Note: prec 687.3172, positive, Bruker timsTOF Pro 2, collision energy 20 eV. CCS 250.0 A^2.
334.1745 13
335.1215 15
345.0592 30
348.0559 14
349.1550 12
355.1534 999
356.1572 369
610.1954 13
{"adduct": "[2M+Na]+", "formula": "C20H20N4O", "precursor_ion": "C40H40N8NaO2+"}
